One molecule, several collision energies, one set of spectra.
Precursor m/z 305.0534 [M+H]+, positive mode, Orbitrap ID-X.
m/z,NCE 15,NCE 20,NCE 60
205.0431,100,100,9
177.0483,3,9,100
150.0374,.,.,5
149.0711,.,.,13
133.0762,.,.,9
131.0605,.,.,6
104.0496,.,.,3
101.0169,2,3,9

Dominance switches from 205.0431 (C10H9N2OS+) to 177.0483 (C9H9N2S+) across the collision energy range.
1. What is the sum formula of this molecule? C13H12N4OS2
2. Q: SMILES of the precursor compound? S(CC(=O)Nc1nccs1)c1nc(C)cc(C)c1C#N
